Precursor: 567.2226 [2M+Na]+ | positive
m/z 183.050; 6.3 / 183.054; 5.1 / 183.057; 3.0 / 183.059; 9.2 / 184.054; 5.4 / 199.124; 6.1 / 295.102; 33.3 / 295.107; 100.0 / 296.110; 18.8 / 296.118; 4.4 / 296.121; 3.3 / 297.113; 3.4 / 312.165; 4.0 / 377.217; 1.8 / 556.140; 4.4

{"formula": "C15H16N2O3", "fragments": "199.124 C13H15N2+; 183.054 C9H8N2NaO+", "smiles": "CC(NC(=O)c1cccc2cc[nH]c12)(C(=O)O)C1CC1", "name": "2-cyclopropyl-2-[(1H-indol-7-yl)formamido]propanoic acid", "instrument": "Bruker timsTOF Pro 2", "collision_energy": "20 eV", "ccs": "228.7"}
